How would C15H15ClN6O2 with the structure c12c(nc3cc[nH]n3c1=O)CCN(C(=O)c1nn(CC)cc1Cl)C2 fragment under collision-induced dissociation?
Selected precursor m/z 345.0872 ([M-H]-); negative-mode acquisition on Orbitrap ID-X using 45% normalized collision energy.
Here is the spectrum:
Strong, over 30% | 160.0508
Medium, 5 to 30% | 41.9980 [CNO-], 215.0565 [C10H7N4O2-], 345.0864 [C15H14ClN6O2-]
Weak, up to 5% | 132.0448, 172.0275, 187.0615
